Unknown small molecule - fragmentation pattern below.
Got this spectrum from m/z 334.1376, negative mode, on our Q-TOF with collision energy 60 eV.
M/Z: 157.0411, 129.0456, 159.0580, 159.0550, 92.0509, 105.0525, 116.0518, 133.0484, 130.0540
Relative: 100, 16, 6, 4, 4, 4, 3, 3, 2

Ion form [M-H]-; neutral M computed as 334.1376 + 1.0073 = 335.1449.
Accurate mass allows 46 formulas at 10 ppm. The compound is C17H19F2N3O2 (+1.0 ppm, 9 rings plus double bonds).
Subformula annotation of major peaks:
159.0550 C9H7N2O-, loss of C8H11F2NO
157.0411 C9H5N2O-, loss of C8H13F2NO
129.0456 C8H5N2-, loss of C9H13F2NO2
105.0525 C5H7F2-, loss of C12H11N3O2
92.0509 C6H6N-, loss of C11H12F2N2O2
These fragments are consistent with 1-(2,2-difluoroethyl)-N-[4-(1,3-oxazol-5-yl)phenyl]piperidine-4-carboxamide, C17H19F2N3O2 (O=C(Nc1ccc(-c2cnco2)cc1)C1CCN(CC(F)F)CC1).
Isomers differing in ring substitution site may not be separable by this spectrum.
